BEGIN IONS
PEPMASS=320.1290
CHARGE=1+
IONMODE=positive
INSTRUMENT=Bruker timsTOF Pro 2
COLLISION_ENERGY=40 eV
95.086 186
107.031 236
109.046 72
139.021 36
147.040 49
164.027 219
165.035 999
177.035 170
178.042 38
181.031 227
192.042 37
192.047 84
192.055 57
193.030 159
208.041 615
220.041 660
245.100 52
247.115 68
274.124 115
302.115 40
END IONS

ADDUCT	[M+H]+
NEUTRAL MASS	319.1220
PRECURSOR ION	C17H19FNO4+
FRAGMENTS	220.041 C11H7FNO3+, 208.041 C10H7FNO3+, 165.035 C9H6FO2+
DIAGNOSTIC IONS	109.046 = fluorobenzyl
FORMULA	C17H18FNO4
RDBE	9
GROUPS	amide, alcohol, benzene ring, aryl fluoride
SMILES	CC1CCCC1(O)CNC(=O)c1cc(=O)c2ccc(F)cc2o1
NAME	7-fluoro-N-[(1-hydroxy-2-methylcyclopentyl)methyl]-4-oxo-4H-chromene-2-carboxamide
